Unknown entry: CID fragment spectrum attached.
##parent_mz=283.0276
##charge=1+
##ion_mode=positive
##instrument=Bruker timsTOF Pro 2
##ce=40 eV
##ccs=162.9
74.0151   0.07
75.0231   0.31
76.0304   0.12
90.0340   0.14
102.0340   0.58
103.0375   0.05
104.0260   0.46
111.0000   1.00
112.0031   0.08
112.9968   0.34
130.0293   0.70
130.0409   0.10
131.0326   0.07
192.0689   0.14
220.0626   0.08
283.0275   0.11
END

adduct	[M+H-NH3]+
fragments	192.0689 C13H8N2+; 130.0293 C8H4NO+; 111.0000 C6H4Cl+; 102.0340 C7H4N+; 75.0231 C6H3+
formula	C15H10ClN3O2
smiles	NC(=O)c1ccccc1-c1nc(-c2cccc(Cl)c2)no1
name	2-[3-(3-chlorophenyl)-1,2,4-oxadiazol-5-yl]benzamide
